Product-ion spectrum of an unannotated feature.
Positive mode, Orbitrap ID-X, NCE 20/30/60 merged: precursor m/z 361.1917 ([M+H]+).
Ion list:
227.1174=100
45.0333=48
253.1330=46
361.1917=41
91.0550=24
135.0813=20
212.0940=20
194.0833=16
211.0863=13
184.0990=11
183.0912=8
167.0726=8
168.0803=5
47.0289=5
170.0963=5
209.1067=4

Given [M+H]+, one obtains M = 361.1917 - 1.0073 = 360.1844 Da.
Candidate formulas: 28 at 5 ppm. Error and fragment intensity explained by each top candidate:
C12H29FN4O5S +0.4 ppm, 89%
C20H25FN2O3 -1.4 ppm, 100%
C23H24N2O2 +1.8 ppm, 85%
C13H22F2N8O2 +2.9 ppm, 91%
C13H25FN8OS -3.3 ppm, 85%
C20H25FN2O3 (-1.4 ppm, RDBE 9) gives the best fit to the product ions.
With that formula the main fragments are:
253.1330 C16H17N2O+, loss of C4H9FO2
227.1174 C14H15N2O+, loss of C6H11FO2
212.0940 C13H12N2O+, loss of C7H14FO2
211.0863 C13H11N2O+, loss of C7H15FO2
194.0833 C13H10N2+, loss of C7H16FO3
184.0990 C12H12N2+, loss of C8H14FO3
135.0813 C6H12FO2+, loss of C14H14N2O
91.0550 C4H8FO+, loss of C16H18N2O2
45.0333 C2H5O+, loss of C18H21FN2O2
The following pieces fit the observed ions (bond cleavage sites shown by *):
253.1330 *CCOc1ccc(C=Cc2ccc(NC)cc2)cn1
227.1174 *Oc1ccc(C=Cc2ccc(NC)cc2)cn1
212.0940 *Nc1ccc(C=Cc2ccc(O*)nc2)cc1
211.0863 *Nc1ccc(C=Cc2ccc(O*)nc2)cc1
It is Flobetapir, C20H25FN2O3; SMILES string CNc1ccc(C=Cc2ccc(OCCOCCOCCF)nc2)cc1.
